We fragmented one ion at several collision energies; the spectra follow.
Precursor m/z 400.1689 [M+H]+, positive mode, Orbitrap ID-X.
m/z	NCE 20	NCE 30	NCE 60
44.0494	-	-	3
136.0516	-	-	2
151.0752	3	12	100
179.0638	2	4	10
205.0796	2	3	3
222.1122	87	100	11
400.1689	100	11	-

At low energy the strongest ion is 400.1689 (C21H26N3O3S+), but at high energy 151.0752 (C9H11O2+) outgrows it.
Key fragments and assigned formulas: 222.1122 C12H16NO3+; 151.0752 C9H11O2+
Candidate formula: C21H25N3O3S
Which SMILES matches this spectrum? COc1ccc(CC(=O)NCCn2nc(C)c(-c3ccsc3)c2C)cc1OC
